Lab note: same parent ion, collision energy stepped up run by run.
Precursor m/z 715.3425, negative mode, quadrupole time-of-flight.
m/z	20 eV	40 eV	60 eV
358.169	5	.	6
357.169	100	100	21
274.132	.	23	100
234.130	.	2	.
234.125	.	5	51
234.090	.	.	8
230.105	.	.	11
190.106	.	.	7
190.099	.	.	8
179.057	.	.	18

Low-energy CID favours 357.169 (C17H21N6O3-), whereas high-energy CID favours 274.132 (C13H16N5O2-).
Q: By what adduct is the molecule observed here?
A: [2M-H]-
Q: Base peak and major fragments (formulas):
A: 357.169 C17H21N6O3-, 274.132 C13H16N5O2-, 234.125 C12H16N3O2-, 230.105 C11H12N5O-, 179.057 C7H7N4O2-
Q: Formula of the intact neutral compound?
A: C17H22N6O3
Q: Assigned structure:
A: CC1Cc2c(C(=O)N3CCN(c4cnn(C)c4)C(=O)C3)n[nH]c2C(C)O1
